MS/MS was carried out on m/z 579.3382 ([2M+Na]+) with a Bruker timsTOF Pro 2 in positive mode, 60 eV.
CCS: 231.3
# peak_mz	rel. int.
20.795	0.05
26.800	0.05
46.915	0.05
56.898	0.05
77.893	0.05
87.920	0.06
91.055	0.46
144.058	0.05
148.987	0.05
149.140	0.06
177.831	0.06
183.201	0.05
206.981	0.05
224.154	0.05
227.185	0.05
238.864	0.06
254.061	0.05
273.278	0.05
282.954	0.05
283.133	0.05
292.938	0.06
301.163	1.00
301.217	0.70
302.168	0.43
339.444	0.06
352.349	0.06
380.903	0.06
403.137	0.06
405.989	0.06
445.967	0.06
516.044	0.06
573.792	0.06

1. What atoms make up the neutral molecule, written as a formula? C14H22N4O2
2. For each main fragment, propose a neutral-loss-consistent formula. 301.163 C14H22N4NaO2+; 91.055 C7H7+
3. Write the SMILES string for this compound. O=C(NCC1CCCCC1O)C1CCc2[nH]nnc2C1
4. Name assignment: N-[(2-hydroxycyclohexyl)methyl]-4,5,6,7-tetrahydro-1H-1,2,3-benzotriazole-5-carboxamide
